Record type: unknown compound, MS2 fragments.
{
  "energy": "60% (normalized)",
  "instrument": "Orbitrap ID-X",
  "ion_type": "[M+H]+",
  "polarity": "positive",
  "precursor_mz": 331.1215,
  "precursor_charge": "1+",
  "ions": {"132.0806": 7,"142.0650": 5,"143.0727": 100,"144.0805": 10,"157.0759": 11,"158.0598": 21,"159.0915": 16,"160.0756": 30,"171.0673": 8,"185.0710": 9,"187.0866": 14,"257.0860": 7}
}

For [M+H]+ the neutral molecule weighs 331.1215 - 1.0073 = 330.1142.
Elemental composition C16H18N4O2S (-2.5 ppm, RDBE 10), picked from 33 formulas within 5 ppm.
Reading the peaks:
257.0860 C13H13N4S+, loss of C3H6O2
160.0756 C10H10NO+, loss of C6H9N3OS
158.0598 C10H8NO+, loss of C6H11N3OS
144.0805 C10H10N+, loss of C6H9N3O2S
143.0727 C10H9N+, loss of C6H10N3O2S
142.0650 C10H8N+, loss of C6H11N3O2S
132.0806 C9H10N+, loss of C7H9N3O2S
In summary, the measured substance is N1(C(=O)CC)c2ccccc2-c2nnc(SC)nc2OC1CC, of composition C16H18N4O2S.
